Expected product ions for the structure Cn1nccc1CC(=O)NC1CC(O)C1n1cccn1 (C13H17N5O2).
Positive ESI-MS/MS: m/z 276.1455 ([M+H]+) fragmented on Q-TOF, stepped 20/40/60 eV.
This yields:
strong (>30%): 95.061 123.056 154.098
medium (5-30%): 68.049 69.034 69.044 276.145
weak (<5%): 86.060
